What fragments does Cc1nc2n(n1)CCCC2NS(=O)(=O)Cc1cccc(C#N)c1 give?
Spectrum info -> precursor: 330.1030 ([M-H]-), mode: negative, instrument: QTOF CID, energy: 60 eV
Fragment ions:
116.0512 100
63.9632 100
77.9659 24
82.0406 19
102.0357 4
82.0451 4
78.9733 2
106.0410 2
Collision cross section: 175.9
